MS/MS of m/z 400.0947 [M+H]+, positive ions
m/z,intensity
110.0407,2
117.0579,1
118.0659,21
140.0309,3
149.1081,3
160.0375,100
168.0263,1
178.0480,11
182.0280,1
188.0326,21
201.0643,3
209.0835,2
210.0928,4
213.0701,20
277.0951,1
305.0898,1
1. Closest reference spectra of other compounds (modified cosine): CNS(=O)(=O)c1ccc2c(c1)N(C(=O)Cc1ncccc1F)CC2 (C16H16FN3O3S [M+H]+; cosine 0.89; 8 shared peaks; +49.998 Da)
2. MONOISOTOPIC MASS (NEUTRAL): 399.0864
3. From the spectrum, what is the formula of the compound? C17H16F3N3O3S
4. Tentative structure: CNS(=O)(=O)c1ccc2c(c1)N(C(=O)Cc1cccc(C(F)(F)F)n1)CC2
5. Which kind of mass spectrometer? Bruker timsTOF Pro 2
6. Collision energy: 40 eV
7. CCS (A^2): 191.0
